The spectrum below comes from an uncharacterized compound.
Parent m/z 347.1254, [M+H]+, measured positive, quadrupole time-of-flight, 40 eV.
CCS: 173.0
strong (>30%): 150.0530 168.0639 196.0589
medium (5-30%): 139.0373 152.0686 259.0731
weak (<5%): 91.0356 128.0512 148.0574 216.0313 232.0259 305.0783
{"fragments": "259.0731 C8H14F3N2O2S+; 168.0639 C6H9F3NO+; 152.0686 C6H9F3N+; 150.0530 C6H7F3N+; 148.0574 C6H8F2NO+", "formula": "C12H21F3N2O4S", "rdbe": "2", "smiles": "O=S(=O)(C1CN(CC(=O)OC(C)C)CC1C(F)(F)F)N(C)C"}
